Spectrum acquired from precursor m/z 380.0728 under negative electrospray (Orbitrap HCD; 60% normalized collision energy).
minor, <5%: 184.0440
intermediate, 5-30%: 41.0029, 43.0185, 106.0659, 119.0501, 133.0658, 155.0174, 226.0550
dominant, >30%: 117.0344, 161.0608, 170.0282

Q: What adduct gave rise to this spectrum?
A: [M+Cl]-
Q: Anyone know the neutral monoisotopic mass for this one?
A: 345.1035
Q: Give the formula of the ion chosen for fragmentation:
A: C18H19ClNO4S-
Q: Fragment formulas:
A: 170.0282 C7H8NO2S-, 161.0608 C10H9O2-, 155.0174 C7H7O2S-, 133.0658 C9H9O-, 119.0501 C8H7O-, 117.0344 C8H5O-, 43.0185 C2H3O-, 41.0029 C2HO-
Q: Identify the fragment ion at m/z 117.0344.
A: C8H5O-
Q: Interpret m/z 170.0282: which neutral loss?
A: C11H11ClO2
Q: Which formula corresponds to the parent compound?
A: C18H19NO4S
Q: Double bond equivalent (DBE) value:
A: 10
Q: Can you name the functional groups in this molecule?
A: alcohol, sulfonamide, benzene ring, furan
Q: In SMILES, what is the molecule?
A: O=S(=O)(NCCC(O)c1cc2ccccc2o1)c1cccc(C)c1
